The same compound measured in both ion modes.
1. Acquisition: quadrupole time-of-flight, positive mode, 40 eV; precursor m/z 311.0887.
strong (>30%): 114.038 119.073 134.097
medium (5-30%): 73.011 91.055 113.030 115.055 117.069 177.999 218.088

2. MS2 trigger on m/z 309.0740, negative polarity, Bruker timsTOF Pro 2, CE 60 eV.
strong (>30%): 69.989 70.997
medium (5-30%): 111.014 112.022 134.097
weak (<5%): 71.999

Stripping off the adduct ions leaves 310.0814 from 311.0887 as [M+H]+, 310.0813 from 309.0740 as [M-H]-.
- Neutral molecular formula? C14H18N2O2S2
- Product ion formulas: from the [M-H]- precursor, 134.097 C9H12N-; 112.022 C5H6NS-; 111.014 C5H5NS-
- Structure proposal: CCc1cccc(C)c1NS(=O)(=O)c1sc(C)nc1C
- What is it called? N-(2-ethyl-6-methylphenyl)-2,4-dimethyl-1,3-thiazole-5-sulfonamide
